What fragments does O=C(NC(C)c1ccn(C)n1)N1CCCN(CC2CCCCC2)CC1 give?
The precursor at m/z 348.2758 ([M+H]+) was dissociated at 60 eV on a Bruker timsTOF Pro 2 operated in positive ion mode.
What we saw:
mass/charge: 82.0658 97.1015 101.1079 109.0763 126.1280 140.1438 169.1706 197.2018
I(rel): 6 10 11 100 7 8 9 19
assignment: [C5H8N+] [C7H13+] [C5H13N2+] [C6H9N2+] [C8H16N+] [C9H18N+] [C10H21N2+] [C12H25N2+]
